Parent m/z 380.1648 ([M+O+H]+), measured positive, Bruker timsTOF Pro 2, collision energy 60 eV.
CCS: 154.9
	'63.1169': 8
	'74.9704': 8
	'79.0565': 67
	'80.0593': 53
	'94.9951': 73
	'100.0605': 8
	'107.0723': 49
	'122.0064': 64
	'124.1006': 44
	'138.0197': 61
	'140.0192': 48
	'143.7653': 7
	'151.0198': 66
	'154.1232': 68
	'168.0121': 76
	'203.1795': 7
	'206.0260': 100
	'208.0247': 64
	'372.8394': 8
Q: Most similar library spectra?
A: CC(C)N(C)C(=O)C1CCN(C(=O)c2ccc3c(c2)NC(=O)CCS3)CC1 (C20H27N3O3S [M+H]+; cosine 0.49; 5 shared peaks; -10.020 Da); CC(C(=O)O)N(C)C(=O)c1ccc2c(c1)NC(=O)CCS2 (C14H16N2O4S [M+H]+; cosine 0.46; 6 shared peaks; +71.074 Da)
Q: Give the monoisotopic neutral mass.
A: 363.1617
Q: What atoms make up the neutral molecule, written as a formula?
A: C18H25N3O3S
Q: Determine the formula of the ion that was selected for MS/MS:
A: C18H26N3O4S+
Q: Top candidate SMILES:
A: c1cc(C(=O)NCC2(COC)CCNCC2)cc2c1SCCC(=O)N2
Q: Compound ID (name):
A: N-{[4-(methoxymethyl)piperidin-4-yl]methyl}-4-oxo-2,3,4,5-tetrahydro-1,5-benzothiazepine-7-carboxamide
